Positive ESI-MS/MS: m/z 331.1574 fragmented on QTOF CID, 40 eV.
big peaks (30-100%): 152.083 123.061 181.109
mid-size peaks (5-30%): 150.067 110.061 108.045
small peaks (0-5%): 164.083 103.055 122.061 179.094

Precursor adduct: [M+H]+. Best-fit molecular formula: C17H19FN4O2. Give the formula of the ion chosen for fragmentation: C17H20FN4O2+. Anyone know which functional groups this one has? amide, benzene ring, pyrrolidine, pyrimidine, aryl fluoride. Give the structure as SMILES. Cc1ccc(F)c(CC(=O)N2CCC(c3cc(O)nc(N)n3)C2)c1.
